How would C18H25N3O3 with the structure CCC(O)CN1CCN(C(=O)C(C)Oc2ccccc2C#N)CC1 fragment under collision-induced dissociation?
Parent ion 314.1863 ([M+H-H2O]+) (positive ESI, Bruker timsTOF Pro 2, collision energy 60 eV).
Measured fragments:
mass_to_charge: [78.034, 82.029, 95.050, 98.097, 106.029, 121.040, 123.056, 135.056]
I: [17, 7, 100, 10, 13, 6, 15, 12]
label: ["C5H4N+", "C4H4NO+", "C6H7O+", "C6H12N+", "C6H4NO+", null, "C6H7N2O+", "C7H7N2O+"]
Collision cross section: 182.7
